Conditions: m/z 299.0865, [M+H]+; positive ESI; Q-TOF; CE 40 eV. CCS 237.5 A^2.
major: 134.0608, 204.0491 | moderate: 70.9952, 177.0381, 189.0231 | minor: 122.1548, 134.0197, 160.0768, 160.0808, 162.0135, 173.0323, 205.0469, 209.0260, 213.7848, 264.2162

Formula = C16H14N2O2S
Groups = methoxy; benzene ring; pyridine; thiazole
Smiles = c1(COc2ccccn2)csc(-c2ccc(OC)cc2)n1
